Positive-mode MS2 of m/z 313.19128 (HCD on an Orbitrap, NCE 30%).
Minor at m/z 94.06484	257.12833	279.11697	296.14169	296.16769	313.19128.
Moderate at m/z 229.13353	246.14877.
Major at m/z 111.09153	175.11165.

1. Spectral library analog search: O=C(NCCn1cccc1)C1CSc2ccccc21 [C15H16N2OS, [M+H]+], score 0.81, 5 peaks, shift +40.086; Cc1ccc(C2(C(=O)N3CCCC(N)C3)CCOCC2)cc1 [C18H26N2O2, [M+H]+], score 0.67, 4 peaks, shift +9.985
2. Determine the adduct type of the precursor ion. [M+H]+
3. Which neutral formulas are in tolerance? C11H26ClFN6O (-0.2 ppm), C19H24N2O2 (+0.7 ppm), C12H24N8S (-1.5 ppm), C14H27F3N2S (-2.2 ppm), C11H28N4O4S (+2.8 ppm); 13 CHNOPSFCl formulas within 5 ppm
4. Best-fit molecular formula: C19H24N2O2
5. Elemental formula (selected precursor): C19H25N2O2+
6. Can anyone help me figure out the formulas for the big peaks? 246.14877 C15H20NO2+, 229.13353 C14H17N2O+, 175.11165 C12H15O+, 111.09153 C6H11N2+
7. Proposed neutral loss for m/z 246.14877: C4H5N
8. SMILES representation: CC1(C)CCc2cc(CC(=O)NCCn3cccc3)ccc2O1
